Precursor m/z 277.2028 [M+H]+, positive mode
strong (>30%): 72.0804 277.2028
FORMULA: C15H24N4O
GROUPS: amide, tertiary amine, pyrazole
SMILES: CN(C)CCn1ccc(NC(=O)C2CC23CCCC3)n1
NAME: N-{1-[2-(dimethylamino)ethyl]-1H-pyrazol-3-yl}spiro[2.4]heptane-1-carboxamide
INSTRUMENT: Orbitrap ID-X
COLLISION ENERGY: 20% (normalized)
